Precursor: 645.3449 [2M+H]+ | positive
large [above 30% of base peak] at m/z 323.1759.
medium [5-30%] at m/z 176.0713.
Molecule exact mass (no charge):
322.1681
Formula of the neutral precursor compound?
C20H22N2O2
Main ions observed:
323.1759 C20H23N2O2+, 176.0713 C10H10NO2+
Proposed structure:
CN(C)C(=O)c1cccc(C(=O)N2CCCC2c2ccccc2)c1
Instrument:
Bruker timsTOF Pro 2
Which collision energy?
40 eV
CCS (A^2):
243.8
